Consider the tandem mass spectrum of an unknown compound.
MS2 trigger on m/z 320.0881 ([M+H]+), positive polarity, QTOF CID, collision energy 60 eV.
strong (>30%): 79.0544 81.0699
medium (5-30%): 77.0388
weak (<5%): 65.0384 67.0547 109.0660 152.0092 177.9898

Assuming [M+H]+, subtracting the adduct gives 320.0881 - 1.0073 = 319.0808 Da for the neutral.
Within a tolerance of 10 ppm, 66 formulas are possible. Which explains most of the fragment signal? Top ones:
C14H13N3O6 +1.2 ppm, 100%
C15H17N3OS2 -1.5 ppm, 100%
C12H15F2N3O3S +1.9 ppm, 100%
C11H14FN3O7 -2.4 ppm, 100%
The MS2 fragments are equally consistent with C12H15F2N3O3S and with C14H13N3O6; C12H15F2N3O3S is the formula (+1.9 ppm, RDBE 6).
Proposed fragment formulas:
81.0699 C6H9+, loss of C6H7F2N3O3S
79.0544 C6H7+, loss of C6H9F2N3O3S
77.0388 C6H5+, loss of C6H11F2N3O3S
Confirmed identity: methyl 3-{[5-(difluoromethyl)-1,3,4-thiadiazol-2-yl]carbamoyl}cyclohexane-1-carboxylate, C12H15F2N3O3S, COC(=O)C1CCCC(C(=O)Nc2nnc(C(F)F)s2)C1
